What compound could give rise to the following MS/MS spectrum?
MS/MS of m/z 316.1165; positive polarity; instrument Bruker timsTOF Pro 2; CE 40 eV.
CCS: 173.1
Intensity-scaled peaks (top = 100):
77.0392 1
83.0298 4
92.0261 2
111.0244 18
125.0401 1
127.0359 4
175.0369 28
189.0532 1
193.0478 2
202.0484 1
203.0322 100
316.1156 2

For [M+H]+ the neutral molecule weighs 316.1165 - 1.0073 = 315.1092.
Formula: C15H16F3NO3, +3.2 ppm, RDBE 7 (one of 47 candidates at 10 ppm).
The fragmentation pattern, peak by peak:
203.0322 C9H6F3O2+, loss of C6H11NO
175.0369 C8H6F3O+, loss of C7H11NO2
127.0359 C7H5F2+, loss of C8H12FNO3
83.0298 C2H5F2O+, loss of C13H12FNO2
Substructures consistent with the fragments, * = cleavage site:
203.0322 *C(=O)c1cccc(OCC(F)(F)F)c1
175.0369 *c1cccc(OCC(F)(F)F)c1
We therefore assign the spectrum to FC(F)(F)COc1cccc(C(=O)N2CC3(CCOC3)C2)c1, a compound of formula C15H16F3NO3.
